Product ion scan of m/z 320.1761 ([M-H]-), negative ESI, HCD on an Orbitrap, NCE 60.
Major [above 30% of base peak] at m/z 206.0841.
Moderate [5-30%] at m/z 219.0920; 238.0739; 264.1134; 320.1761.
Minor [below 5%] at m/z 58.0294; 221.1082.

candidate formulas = C12H27N5O3S (-0.3 ppm), C10H21F2N9O (-1.0 ppm), C20H23N3O (-2.3 ppm), C12H25ClFN7 (-3.2 ppm); 8 CHNOPSFCl formulas within 5 ppm
formula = C20H23N3O
fragments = 264.1134 C16H14N3O-, 219.0920 C15H11N2-, 206.0841 C14H10N2-
smiles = CC(C)(C)NC(=O)CCc1ccc2nc(-c3ccccc3)[nH]c2c1
